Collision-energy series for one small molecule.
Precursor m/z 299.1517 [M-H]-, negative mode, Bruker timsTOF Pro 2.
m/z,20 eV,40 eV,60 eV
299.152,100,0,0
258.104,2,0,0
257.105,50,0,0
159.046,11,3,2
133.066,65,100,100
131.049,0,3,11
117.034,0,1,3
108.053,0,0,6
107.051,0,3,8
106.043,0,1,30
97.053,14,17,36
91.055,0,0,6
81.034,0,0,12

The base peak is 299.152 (C16H19N4O2-) when the collision energy is low and 133.066 (C9H9O-) when it is high.
1. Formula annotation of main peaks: 257.105 C13H13N4O2-, 159.046 C10H7O2-, 133.066 C9H9O-, 131.049 C9H7O-, 106.043 C5H4N3-, 97.053 C3H5N4-, 81.034 C5H5O-
2. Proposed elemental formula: C16H20N4O2
3. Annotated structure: CC(C)n1cnnc1CNC(=O)C1CCOc2ccccc21
